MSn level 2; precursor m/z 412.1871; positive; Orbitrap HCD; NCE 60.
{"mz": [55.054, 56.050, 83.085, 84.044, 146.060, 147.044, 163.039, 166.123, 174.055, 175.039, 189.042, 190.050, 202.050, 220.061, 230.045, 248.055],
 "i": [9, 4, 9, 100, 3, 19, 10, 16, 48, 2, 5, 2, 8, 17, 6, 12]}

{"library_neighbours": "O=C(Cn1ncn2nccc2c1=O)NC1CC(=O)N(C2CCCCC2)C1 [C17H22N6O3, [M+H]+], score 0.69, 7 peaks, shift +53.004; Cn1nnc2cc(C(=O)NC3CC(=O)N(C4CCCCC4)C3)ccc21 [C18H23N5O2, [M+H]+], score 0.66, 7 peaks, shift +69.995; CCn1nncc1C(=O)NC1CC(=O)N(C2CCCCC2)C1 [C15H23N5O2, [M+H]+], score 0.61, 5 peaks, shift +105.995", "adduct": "[M+H]+", "formula": "C22H25N3O5", "smiles": "C1CCCC(N2CC(NC(=O)c3ncoc3-c3ccc4c(c3)OCCO4)CC2=O)C1", "name": "N-(1-cyclohexyl-5-oxopyrrolidin-3-yl)-5-(2,3-dihydro-1,4-benzodioxin-6-yl)-1,3-oxazole-4-carboxamide"}
